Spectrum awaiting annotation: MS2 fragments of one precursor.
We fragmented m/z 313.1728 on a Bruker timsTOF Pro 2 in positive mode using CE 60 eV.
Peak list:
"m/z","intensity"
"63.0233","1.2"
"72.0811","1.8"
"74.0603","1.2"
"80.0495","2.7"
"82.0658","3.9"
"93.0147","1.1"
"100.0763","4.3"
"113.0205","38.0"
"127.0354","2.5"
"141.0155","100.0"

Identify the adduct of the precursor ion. [M+H]+. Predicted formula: C16H22F2N2O2. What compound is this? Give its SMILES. CC(C)CN1CCOC(CNC(=O)c2c(F)cccc2F)C1.
